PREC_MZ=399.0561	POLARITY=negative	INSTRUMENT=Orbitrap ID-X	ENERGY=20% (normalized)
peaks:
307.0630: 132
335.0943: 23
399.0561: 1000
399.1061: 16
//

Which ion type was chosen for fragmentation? [M-H]-. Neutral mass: 400.0648. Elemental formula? C20H17ClN2O3S. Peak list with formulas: 307.0630 C18H12ClN2O-. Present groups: amide, aniline nitrogen, sulfonamide, benzene ring, aryl chloride. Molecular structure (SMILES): c1cc(Cl)c(N2CCCS2(=O)=O)cc1NC(=O)c1cccc2ccccc12.
